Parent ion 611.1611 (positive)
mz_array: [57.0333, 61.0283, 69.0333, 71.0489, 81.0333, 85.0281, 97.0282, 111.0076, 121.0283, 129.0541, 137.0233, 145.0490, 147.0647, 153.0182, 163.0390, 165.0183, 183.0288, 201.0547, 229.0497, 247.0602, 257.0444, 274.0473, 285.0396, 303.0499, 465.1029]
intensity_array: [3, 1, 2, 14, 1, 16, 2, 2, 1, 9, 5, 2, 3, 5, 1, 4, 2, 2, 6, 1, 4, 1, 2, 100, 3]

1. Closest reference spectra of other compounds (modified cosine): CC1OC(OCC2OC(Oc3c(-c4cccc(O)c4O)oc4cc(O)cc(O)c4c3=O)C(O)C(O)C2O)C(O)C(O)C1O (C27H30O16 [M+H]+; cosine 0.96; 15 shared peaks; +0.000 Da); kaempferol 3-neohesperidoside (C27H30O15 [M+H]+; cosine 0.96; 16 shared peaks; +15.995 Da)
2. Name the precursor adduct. [M+H]+
3. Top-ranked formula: C27H30O16
4. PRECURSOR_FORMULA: C27H31O16+
5. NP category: Shikimates and Phenylpropanoids / Flavonoids / Flavonols
6. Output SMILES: CC1OC(OCC2OC(Oc3c(-c4ccc(O)c(O)c4)oc4cc(O)cc(O)c4c3=O)C(O)C(O)C2O)C(O)C(O)C1O
7. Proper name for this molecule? RUTIN
8. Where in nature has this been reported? Hypericum perforatum, Styphnolobium japonicum, Vitis vinifera, Ginkgo biloba, among others
9. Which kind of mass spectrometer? Orbitrap ID-X
10. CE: merged NCE 15/20/60
